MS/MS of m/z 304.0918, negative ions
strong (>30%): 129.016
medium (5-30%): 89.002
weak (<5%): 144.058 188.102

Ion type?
[M-H]-
Which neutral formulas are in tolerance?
C15H16FN3OS (-2.4 ppm), C15H13F2N3O2 (+4.9 ppm), C10H11F4N7 (-7.0 ppm); 44 CHNOPSFCl formulas within 10 ppm
Top-ranked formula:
C15H13F2N3O2
Major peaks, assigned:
129.016 C6H3F2O-, 89.002 C6HO-
Report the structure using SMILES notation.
N#Cc1ccc(NCC(O)COc2ccc(F)c(F)c2)nc1
Exam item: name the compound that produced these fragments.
6-{[3-(3,4-difluorophenoxy)-2-hydroxypropyl]amino}pyridine-3-carbonitrile
Instrument:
Bruker timsTOF Pro 2
Energy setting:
stepped 20/40/60 eV
Collision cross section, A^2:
178.7
